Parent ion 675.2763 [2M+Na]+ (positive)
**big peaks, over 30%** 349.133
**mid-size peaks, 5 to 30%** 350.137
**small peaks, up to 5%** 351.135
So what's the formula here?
C19H19FN2O2
Which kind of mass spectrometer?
Bruker timsTOF Pro 2
Energy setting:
40 eV
CCS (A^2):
248.8
